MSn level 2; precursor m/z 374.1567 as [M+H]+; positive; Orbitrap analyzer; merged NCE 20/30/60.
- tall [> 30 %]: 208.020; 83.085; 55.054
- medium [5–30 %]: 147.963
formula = C16H27N3O3S2
smiles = CCCCC1CCC(C(=O)Nc2nnc(S(=O)(=O)CCC)s2)CC1
